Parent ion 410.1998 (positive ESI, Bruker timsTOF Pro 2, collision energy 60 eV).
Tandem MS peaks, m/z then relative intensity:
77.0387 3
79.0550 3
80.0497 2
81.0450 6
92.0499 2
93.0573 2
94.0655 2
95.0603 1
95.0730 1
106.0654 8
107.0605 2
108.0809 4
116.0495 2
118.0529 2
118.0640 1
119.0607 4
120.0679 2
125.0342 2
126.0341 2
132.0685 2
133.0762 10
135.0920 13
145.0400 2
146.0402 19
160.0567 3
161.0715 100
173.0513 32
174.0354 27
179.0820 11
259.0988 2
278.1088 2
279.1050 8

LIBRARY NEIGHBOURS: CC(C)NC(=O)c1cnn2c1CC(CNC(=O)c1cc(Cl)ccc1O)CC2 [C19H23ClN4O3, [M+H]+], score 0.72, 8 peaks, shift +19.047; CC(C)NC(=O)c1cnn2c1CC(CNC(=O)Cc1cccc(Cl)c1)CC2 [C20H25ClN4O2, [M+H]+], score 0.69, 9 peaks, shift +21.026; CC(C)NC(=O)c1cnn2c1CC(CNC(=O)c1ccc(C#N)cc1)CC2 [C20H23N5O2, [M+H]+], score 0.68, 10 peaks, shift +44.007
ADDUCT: [M+H]+
FORMULA: C22H24FN5O2
SMILES: CC(C)NC(=O)c1cnn2c1CC(CNC(=O)c1cc(F)cc3cccnc13)CC2
